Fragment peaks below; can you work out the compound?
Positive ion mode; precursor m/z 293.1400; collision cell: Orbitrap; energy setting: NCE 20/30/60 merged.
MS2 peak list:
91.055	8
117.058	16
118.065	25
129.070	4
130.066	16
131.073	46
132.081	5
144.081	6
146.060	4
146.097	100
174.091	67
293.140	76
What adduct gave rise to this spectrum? [M+H]+
Neutral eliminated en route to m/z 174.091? C6H5N3
Proposed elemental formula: C17H16N4O
What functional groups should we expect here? amide; benzene ring
2D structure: CC1Cc2ccccc2N1C(=O)Cn1nnc2ccccc21
